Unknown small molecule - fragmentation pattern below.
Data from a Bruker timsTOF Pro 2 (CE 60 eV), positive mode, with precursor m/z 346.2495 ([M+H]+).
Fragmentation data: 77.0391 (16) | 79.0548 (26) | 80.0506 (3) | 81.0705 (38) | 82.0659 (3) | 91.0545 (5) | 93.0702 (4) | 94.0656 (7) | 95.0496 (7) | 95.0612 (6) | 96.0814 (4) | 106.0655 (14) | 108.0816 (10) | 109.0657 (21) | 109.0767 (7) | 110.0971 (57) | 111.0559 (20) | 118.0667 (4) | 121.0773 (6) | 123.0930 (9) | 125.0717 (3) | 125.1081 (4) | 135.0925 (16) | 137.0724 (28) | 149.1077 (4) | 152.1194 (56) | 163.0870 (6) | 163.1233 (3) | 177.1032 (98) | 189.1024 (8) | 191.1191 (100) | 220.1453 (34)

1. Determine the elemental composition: C20H31N3O2
2. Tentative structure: CCCC(CCC)C(=O)N1CC2CCCC2(c2nnc(C3CC3)o2)C1
